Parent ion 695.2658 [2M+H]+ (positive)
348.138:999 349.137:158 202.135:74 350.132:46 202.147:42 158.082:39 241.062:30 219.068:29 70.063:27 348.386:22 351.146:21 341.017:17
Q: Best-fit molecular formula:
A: C17H21N3O3S
Q: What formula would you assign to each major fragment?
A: 202.147 C13H18N2+, 202.135 C12H16N3+
Q: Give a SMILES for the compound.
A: CN(c1cccc(C#N)c1)C1CCN(C(=O)C2CCS(=O)(=O)C2)C1
Q: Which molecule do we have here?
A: 3-{[1-(1,1-dioxo-1lambda6-thiolane-3-carbonyl)pyrrolidin-3-yl](methyl)amino}benzonitrile
Q: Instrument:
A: Bruker timsTOF Pro 2
Q: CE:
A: stepped 20/40/60 eV
Q: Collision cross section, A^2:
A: 235.0
